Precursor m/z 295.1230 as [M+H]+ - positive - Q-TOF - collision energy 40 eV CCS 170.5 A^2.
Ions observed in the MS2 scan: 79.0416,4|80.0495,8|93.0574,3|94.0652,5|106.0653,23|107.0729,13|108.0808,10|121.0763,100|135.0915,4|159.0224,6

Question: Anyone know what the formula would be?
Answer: C13H18N4O2S
Question: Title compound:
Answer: 1-ethyl-N-methyl-N-[(1R)-1-(pyridin-3-yl)ethyl]-1H-pyrazole-4-sulfonamide
Question: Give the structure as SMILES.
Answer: CCn1cc(S(=O)(=O)N(C)C(C)c2cccnc2)cn1
